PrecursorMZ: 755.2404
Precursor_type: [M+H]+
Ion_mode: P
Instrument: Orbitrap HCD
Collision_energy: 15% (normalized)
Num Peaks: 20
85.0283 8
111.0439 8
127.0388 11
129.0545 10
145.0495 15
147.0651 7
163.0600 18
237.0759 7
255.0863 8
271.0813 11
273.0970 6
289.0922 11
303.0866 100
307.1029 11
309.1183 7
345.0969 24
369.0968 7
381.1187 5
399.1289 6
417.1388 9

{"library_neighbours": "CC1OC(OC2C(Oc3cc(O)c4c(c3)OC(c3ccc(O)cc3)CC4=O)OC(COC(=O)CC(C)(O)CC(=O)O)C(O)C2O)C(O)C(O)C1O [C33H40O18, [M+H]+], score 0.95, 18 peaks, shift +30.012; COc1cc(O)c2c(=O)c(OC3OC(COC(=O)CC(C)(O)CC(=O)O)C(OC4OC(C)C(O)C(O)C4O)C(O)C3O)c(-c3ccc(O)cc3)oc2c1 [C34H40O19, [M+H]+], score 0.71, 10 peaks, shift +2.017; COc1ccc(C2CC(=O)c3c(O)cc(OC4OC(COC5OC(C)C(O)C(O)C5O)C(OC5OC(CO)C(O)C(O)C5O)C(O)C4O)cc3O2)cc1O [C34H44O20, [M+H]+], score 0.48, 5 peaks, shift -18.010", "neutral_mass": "754.2320", "formula": "C34H42O19", "precursor_ion": "C34H43O19+", "fragments": "345.0969 C18H17O7+, 307.1029 C12H19O9+, 303.0866 C16H15O6+, 289.0922 C12H17O8+, 271.0813 C12H15O7+, 163.0600 C6H11O5+, 145.0495 C6H9O4+, 127.0388 C6H7O3+", "class": "Phenylpropanoids and polyketides > Flavonoids > Flavonoid glycosides", "smiles": "COc1cc(C2CC(=O)c3c(O)cc(OC4OC(COC(=O)CC(C)(O)CC(=O)O)C(O)C(O)C4OC4OC(C)C(O)C(O)C4O)cc3O2)ccc1O"}
